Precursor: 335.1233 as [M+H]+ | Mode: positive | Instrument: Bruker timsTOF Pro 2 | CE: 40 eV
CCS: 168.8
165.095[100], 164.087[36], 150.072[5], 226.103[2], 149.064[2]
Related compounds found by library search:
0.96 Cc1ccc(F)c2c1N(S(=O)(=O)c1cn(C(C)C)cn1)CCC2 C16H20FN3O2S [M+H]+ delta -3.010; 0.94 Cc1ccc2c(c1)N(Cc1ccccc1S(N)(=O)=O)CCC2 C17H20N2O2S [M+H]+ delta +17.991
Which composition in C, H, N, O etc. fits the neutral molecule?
C17H19FN2O2S
Structure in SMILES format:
Cc1cc(F)c2c(c1)CCCN2Cc1ccccc1S(N)(=O)=O
Identity:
2-[(8-fluoro-6-methyl-1,2,3,4-tetrahydroquinolin-1-yl)methyl]benzene-1-sulfonamide
